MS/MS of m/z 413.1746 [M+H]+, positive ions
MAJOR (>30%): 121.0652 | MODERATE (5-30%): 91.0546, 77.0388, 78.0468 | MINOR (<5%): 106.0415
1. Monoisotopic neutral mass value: 412.1666
2. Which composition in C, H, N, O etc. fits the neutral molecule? C22H25ClN4O2
3. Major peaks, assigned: 121.0652 C8H9O+, 91.0546 C7H7+, 78.0468 C6H6+, 77.0388 C6H5+
4. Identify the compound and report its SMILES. COc1ccc(CN2CCCN(Cc3cc(=O)n4cc(Cl)ccc4n3)CC2)cc1
5. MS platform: Bruker timsTOF Pro 2
6. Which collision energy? 60 eV
7. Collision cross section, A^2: 195.6
